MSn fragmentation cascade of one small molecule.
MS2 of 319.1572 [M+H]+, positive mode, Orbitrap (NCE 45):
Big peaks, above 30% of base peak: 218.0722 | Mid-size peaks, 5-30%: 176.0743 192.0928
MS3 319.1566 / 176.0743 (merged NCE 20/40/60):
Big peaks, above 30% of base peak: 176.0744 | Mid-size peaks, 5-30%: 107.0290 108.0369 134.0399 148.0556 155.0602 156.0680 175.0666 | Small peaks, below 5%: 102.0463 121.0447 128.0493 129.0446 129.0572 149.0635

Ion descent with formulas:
C16H20FN4O2+, minus C6H11N2O2 gives C10H9FN2+
FORMULA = C16H19FN4O2
SMILES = CC1(NC(=O)NCc2ccc(-n3ccnc3)c(F)c2)CCOC1
